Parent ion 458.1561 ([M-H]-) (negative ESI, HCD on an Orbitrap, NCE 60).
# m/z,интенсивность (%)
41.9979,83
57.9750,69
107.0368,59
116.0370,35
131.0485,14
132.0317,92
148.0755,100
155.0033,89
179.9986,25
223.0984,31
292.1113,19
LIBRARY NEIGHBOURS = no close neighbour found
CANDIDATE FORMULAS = C17H25F4N3O7 (+1.1 ppm), C14H30Cl2F3N5O4 (+1.5 ppm), C23H29N3O3S2 (-3.6 ppm), C17H28F3N3O6S (-3.7 ppm); 114 CHNOPSFCl formulas within 5 ppm
FORMULA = C23H29N3O3S2
GROUPS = amide, aniline nitrogen, sulfonamide, benzene ring
SMILES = CN(C1CCCCC1)S(=O)(=O)c1ccc(NC(=S)NC(=O)CCc2ccccc2)cc1
NAME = N-({4-[cyclohexyl(methyl)sulfamoyl]phenyl}carbamothioyl)-3-phenylpropanamide
